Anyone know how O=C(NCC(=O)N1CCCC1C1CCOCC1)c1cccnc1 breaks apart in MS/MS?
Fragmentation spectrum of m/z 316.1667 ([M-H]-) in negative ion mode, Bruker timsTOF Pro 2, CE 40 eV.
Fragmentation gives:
major [>30%]: [117.0454 [C7H5N2-]; 161.0361 [C8H5N2O2-]]
moderate [5-30%]: [78.0359 [C5H4N-]; 133.0403 [C7H5N2O-]]
minor [<5%]: [152.1080 [C9H14NO-]; 207.1148 [C11H15N2O2-]; 237.1256 [C12H17N2O3-]]
Collision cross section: 177.7
